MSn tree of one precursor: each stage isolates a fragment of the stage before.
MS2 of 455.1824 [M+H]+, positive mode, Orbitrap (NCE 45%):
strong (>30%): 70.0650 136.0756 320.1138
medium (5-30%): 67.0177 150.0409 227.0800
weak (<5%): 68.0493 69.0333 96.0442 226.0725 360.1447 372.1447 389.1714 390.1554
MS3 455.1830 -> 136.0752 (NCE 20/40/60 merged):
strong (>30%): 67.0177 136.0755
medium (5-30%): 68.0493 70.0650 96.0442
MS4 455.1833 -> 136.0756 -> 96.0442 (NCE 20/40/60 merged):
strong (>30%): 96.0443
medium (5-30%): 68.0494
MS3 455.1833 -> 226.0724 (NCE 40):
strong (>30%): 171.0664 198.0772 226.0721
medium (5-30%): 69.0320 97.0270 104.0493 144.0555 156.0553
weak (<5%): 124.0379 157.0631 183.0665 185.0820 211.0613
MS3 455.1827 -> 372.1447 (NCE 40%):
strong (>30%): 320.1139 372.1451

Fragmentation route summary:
C25H23N6O3+ -(C17H13N5O2)-> C8H10NO+ -(C3H4)-> C5H6NO+
C25H23N6O3+ -(C14H15NO2)-> C11H8N5O+
C25H23N6O3+ -(C4H5NO)-> C21H18N5O2+
{"formula": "C25H22N6O3", "smiles": "CC#CC(=O)N1CCC(n2c(=O)n(-c3ccc(Oc4ccccc4)cc3)c3c(N)ncnc32)C1", "name": "Tirabrutinib"}
